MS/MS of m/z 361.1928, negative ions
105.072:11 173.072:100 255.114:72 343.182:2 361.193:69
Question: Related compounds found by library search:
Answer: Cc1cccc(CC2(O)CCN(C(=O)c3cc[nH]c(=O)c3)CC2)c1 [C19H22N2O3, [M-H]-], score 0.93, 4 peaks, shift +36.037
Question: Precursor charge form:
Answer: [M-H]-
Question: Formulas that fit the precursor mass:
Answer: C16H26N8S (-0.1 ppm), C23H26N2O2 (+1.8 ppm), C18H26F4N2O (+5.4 ppm), C20H27F5 (-8.9 ppm); 43 CHNOPSFCl formulas within 10 ppm
Question: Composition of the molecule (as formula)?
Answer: C23H26N2O2
Question: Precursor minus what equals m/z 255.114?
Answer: C8H10
Question: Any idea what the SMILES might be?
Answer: Cc1cccc(CC2(O)CCN(C(=O)c3cc4ccc(C)cc4[nH]3)CC2)c1
Question: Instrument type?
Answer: Bruker timsTOF Pro 2
Question: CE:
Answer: 20 eV
Question: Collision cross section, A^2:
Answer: 197.9
